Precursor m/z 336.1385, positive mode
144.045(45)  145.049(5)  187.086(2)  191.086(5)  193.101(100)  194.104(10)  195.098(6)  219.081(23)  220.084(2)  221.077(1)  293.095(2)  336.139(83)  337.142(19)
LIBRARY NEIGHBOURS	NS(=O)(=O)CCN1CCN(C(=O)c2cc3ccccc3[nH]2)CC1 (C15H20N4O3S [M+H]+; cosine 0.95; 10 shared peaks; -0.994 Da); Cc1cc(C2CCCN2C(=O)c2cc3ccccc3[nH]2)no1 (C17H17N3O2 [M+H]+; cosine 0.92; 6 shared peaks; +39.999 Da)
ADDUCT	[M+H]+
FORMULA	C16H21N3O3S
FRAGMENTS	144.045 C9H6NO+
SMILES	CS(=O)(=O)CCN1CCN(C(=O)c2cc3ccccc3[nH]2)CC1
INSTRUMENT	Bruker timsTOF Pro 2
COLLISION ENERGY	20 eV
CCS	185.2
